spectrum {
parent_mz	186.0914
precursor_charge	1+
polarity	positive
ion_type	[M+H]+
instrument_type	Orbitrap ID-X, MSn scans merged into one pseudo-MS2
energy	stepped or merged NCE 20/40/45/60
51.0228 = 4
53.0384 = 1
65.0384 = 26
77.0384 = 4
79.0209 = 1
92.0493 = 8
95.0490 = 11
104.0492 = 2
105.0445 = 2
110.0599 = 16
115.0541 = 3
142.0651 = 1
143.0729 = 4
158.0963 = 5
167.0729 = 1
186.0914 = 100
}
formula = C12H11NO
neutral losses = CO (carbon monoxide) to 158.0963
smiles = Cc1ccc(=O)n(-c2ccccc2)c1
name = Pirfenidone
